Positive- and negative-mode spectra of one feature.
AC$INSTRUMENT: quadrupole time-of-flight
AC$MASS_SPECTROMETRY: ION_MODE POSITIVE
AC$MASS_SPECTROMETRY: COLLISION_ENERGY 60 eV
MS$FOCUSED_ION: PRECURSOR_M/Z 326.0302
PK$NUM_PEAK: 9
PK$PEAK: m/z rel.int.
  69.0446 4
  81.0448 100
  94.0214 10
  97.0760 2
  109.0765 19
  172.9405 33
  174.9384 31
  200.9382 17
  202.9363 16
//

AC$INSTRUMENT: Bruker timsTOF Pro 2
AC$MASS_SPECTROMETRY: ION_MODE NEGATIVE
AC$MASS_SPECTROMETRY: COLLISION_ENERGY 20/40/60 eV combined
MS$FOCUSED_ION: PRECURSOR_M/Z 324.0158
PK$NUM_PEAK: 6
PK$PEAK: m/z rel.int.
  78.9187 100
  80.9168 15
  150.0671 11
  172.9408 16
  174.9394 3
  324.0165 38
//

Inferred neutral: 325.0229 from 326.0302 as [M+H]+, 325.0231 from 324.0158 as [M-H]-
Q: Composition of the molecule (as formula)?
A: C13H13BrFN3O
Q: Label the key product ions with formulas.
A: from the [M-H]- precursor, 172.9408 C6H3BrF-; 150.0671 C7H8N3O-; 78.9187 Br-
Q: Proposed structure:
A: CCn1cc(CNC(=O)c2cc(F)cc(Br)c2)cn1
Q: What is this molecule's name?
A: 3-bromo-N-[(1-ethyl-1H-pyrazol-4-yl)methyl]-5-fluorobenzamide
